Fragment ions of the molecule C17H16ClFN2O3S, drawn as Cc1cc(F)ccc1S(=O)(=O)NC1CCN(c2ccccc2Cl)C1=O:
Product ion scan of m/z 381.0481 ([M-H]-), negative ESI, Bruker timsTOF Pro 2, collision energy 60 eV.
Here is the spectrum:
108.0373:59[C7H5F-] 109.0450:999 123.0616:154 127.0024:108[C6H4FS-] 134.0411:375 148.0569:193 151.9974:32[C7H3FNS-] 154.9966:469 171.9995:115 173.0078:702[C7H6FO2S-] 214.0345:518[C9H9FNO2S-]
Ion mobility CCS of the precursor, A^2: 184.3
